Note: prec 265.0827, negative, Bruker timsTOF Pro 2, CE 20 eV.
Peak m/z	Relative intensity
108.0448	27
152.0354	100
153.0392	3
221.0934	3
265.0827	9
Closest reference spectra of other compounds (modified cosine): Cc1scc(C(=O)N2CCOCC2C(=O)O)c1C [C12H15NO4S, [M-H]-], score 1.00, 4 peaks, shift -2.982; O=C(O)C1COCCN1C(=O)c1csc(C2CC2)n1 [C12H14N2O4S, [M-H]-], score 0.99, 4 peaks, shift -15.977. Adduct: [M-H]-. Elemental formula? C12H14N2O5. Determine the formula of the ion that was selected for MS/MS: C12H13N2O5-. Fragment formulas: 152.0354 C7H6NO3-, 108.0448 C6H6NO-. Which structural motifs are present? carboxylic acid; amide; morpholine. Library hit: 4-(2-cyclopropyl-1,3-oxazole-4-carbonyl)morpholine-3-carboxylic acid. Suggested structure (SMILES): O=C(O)C1COCCN1C(=O)c1coc(C2CC2)n1.
